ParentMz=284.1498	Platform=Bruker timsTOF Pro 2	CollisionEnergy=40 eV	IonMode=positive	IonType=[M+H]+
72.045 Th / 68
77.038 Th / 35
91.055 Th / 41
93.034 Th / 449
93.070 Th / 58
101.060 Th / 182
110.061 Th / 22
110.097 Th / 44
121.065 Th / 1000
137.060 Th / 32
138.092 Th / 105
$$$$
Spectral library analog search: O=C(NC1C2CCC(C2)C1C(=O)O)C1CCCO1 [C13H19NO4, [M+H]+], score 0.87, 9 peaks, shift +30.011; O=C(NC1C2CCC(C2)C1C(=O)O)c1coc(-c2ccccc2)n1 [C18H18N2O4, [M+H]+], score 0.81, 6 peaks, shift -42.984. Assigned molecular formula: C14H21NO5. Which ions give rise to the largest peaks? 121.065 C8H9O+; 101.060 C5H9O2+; 93.034 C6H5O+. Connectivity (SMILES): CC1OCCOC1C(=O)NC1C2CCC(C2)C1C(=O)O.
